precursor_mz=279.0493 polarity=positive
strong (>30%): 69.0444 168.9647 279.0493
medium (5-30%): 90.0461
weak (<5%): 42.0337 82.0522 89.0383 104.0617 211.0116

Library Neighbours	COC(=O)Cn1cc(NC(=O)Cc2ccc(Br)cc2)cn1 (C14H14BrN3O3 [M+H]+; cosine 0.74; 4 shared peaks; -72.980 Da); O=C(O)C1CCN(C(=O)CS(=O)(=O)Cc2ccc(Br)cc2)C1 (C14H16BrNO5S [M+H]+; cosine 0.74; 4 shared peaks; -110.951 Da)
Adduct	[M+H]+
Formula	C13H15BrN2
Fragments	168.9647 C7H6Br+, 104.0617 C8H8+, 90.0461 C7H6+, 69.0444 C3H5N2+
Smiles	Brc1ccc(CCCCn2ccnc2)cc1
Name	Heme Oxygenase-1-IN-1
Instrument	Orbitrap ID-X
Collision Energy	NCE 15/20/60 merged
